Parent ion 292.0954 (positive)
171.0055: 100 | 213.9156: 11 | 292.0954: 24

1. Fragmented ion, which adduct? [M+Na]+
2. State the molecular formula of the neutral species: C16H15NO3
3. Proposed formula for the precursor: C16H15NNaO3+
4. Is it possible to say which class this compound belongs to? Benzene and substituted derivatives / Anilides
5. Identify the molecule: Ftaxilide
6. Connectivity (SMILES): Cc1cccc(C)c1NC(=O)c1ccccc1C(=O)O
7. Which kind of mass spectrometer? Orbitrap ID-X
8. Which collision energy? NCE 15/20/60 merged
